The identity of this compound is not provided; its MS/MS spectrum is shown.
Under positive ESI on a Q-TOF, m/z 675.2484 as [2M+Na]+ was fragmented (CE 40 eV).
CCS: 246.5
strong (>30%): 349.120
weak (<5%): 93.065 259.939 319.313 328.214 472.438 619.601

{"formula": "C15H22N2O4S", "smiles": "COc1ccccc1CC(=O)NC1CCN(S(C)(=O)=O)CC1"}
